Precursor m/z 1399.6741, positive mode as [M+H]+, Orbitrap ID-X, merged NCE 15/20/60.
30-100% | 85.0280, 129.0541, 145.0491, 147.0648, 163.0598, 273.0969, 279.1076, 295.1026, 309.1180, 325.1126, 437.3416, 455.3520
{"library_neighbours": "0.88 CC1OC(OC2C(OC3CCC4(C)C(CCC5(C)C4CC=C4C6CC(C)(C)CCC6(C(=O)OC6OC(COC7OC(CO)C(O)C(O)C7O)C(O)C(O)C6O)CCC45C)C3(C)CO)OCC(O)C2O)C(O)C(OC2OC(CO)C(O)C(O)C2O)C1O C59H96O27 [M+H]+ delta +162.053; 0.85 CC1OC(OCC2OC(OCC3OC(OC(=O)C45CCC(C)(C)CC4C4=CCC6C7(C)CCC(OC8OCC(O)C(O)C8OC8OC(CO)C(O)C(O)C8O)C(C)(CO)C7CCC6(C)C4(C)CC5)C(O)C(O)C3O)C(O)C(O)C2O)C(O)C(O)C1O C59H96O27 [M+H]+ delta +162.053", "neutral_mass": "1398.6667", "formula": "C65H106O32", "fragments": "325.1126 C12H21O10+, 309.1180 C12H21O9+, 145.0491 C6H9O4+, 129.0541 C6H9O3+, 85.0280 C4H5O2+", "smiles": "CC1OC(OC2C(OC3CCC4(C)C(CCC5(C)C4CC=C4C6CC(C)(C)CCC6(C(=O)OC6OC(COC7OC(CO)C(O)C(O)C7O)C(O)C(O)C6O)CCC45C)C3(C)CO)OCC(O)C2O)C(O)C(OC2OC(CO)C(OC3OC(CO)C(O)C(O)C3O)C(O)C2O)C1O", "name": "Macranthoidin B"}
